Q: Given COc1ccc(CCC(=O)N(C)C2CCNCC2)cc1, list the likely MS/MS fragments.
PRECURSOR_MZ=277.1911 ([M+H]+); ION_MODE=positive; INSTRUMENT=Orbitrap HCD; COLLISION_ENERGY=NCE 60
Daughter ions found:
mz,intensity,formula
42.034,12,C2H4N+
55.054,70,C4H7+
56.049,61,C3H6N+
67.054,7,C5H7+
82.065,3,C5H8N+
84.080,100,C5H10N+
91.054,2,C7H7+
115.123,3,C6H15N2+
121.064,87,C8H9O+
